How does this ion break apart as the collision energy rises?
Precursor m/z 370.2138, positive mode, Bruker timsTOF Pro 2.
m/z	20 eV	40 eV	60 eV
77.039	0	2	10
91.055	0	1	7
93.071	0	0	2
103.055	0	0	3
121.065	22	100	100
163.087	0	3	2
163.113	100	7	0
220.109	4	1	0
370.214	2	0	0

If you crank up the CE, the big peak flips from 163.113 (C11H15O+) to 121.065 (C8H9O+).
Ionization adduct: [M+H]+. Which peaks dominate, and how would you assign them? 163.113 C11H15O+; 121.065 C8H9O+; 77.039 C6H5+. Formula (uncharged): C21H27N3O3. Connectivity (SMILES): CCCOc1ccc(CNC(=O)c2cc(N3CCOCC3)ccn2)c(C)c1.
